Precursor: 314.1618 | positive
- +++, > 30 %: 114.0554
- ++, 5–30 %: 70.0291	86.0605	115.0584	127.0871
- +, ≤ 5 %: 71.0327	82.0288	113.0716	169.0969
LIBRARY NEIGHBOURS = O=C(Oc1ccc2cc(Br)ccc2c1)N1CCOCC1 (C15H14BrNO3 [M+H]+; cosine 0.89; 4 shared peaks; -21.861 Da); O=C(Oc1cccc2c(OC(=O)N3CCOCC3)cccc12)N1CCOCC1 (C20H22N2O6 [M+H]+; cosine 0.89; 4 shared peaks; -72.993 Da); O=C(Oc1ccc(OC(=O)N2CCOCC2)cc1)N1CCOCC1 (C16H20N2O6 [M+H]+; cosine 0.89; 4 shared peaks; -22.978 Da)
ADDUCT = [M+H]+
CANDIDATE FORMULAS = C11H22F3N5S (-0.9 ppm), C16H19N5O2 (+2.1 ppm), C16H27NOS2 (+3.6 ppm), C11H19F4N5O (+6.2 ppm), C15H23NO6 (+6.3 ppm); 28 CHNOPSFCl formulas within 10 ppm
FORMULA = C16H19N5O2
FRAGMENTS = 169.0969 C8H13N2O2+; 127.0871 C6H11N2O+; 114.0554 C5H8NO2+; 113.0716 C5H9N2O+; 86.0605 C4H8NO+; 70.0291 C3H4NO+
GROUPS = urea; benzene ring; morpholine
SMILES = O=C(N1CCOCC1)N1CC(n2cc(-c3ccccc3)nn2)C1
INSTRUMENT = Bruker timsTOF Pro 2
COLLISION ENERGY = 40 eV
CCS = 178.8
